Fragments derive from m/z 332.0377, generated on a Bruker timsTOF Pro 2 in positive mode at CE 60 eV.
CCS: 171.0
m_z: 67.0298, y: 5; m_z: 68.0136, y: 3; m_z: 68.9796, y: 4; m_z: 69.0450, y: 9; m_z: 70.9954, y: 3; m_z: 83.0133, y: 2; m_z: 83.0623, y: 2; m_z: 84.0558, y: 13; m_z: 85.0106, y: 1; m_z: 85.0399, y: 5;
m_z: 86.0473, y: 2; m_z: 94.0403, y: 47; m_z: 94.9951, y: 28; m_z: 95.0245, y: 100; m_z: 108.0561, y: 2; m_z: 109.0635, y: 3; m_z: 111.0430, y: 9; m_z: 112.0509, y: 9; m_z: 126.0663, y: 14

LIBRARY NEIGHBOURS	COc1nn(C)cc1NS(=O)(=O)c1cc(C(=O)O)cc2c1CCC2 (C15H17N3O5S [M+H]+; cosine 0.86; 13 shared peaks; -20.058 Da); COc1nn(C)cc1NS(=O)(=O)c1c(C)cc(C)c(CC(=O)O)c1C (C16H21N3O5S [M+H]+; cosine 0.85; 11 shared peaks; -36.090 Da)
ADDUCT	[M+H]+
NEUTRAL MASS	331.0297
CANDIDATE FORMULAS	C6H14ClF3N3O5P (-2.3 ppm), C11H13N3O5S2 (+2.3 ppm), C18H12Cl2FN (-8.0 ppm); 90 CHNOPSFCl formulas within 10 ppm
FORMULA	C11H13N3O5S2
SMILES	COc1nn(C)cc1NS(=O)(=O)c1cc(C)c(C(=O)O)s1
NAME	5-[(3-methoxy-1-methyl-1H-pyrazol-4-yl)sulfamoyl]-3-methylthiophene-2-carboxylic acid
